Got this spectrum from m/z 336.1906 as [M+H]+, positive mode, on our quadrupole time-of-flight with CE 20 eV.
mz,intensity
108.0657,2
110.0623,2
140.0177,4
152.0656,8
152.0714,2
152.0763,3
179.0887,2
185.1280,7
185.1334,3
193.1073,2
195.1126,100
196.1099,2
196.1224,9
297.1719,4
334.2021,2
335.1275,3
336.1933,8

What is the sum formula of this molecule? C17H25N3O4. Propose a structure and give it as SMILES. c1(OCCNC(=O)NC2CCC(O)CC2)cccc(NC(C)=O)c1.
